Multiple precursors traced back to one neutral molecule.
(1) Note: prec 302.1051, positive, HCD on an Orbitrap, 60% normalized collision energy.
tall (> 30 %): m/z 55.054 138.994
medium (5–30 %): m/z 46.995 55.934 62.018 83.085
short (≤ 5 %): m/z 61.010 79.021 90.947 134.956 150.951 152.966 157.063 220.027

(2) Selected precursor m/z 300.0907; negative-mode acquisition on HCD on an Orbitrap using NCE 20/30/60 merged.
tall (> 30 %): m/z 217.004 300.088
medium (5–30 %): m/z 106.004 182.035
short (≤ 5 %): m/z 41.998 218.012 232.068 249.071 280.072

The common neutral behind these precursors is 301.0978 from 302.1051 as [M+H]+, 301.0980 from 300.0907 as [M-H]-.
1. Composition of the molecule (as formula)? C16H16ClN3O
2. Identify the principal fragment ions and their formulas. from the [M-H]- precursor, 217.004 C10H4ClN3O-, 182.035 C10H4N3O-, 106.004 C4N3O-
3. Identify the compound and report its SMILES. N#Cc1nc(-c2ccccc2Cl)oc1NC1CCCCC1
4. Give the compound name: 2-(2-chlorophenyl)-5-(cyclohexylamino)-1,3-oxazole-4-carbonitrile
